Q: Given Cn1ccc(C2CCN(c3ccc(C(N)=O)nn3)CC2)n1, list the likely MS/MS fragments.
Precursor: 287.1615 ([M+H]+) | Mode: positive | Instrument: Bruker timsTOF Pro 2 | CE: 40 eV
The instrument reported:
95.0609 0.37 C5H7N2+; 109.0766 0.26 C6H9N2+; 121.0764 0.28 C7H9N2+; 135.0921 1.00 C8H11N2+; 149.1077 0.26 C9H13N2+
151.0618 0.39 C6H7N4O+; 171.0828 0.17; 242.1293 0.68
CCS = 170.2
